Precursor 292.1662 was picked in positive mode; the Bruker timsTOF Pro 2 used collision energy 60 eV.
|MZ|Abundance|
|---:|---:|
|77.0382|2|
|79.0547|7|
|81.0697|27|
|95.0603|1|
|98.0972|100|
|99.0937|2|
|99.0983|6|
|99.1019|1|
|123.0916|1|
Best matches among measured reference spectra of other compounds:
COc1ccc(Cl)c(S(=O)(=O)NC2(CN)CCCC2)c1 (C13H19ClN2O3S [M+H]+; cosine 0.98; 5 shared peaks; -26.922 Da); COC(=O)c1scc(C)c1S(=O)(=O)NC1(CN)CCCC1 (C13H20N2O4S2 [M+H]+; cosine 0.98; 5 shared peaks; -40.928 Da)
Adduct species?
[M+H-CH3OH]+
MONOISOTOPIC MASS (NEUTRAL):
323.1845
MolecularFormula:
C16H25N3O4
Annotate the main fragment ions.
98.0972 C6H12N+; 81.0697 C6H9+; 79.0547 C6H7+
Which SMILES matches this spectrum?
COC1(c2nc(C3(NC(C)=O)CCCCC3)no2)CCOCC1
